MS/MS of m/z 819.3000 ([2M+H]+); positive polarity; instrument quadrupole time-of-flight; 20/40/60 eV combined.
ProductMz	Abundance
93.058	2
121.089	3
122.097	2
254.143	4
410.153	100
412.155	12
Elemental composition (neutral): C22H23N3O3S. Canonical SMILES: CC(C)(CNC(=O)c1ccc(S(=O)(=O)Nc2ccccc2)cc1)c1ccncc1.
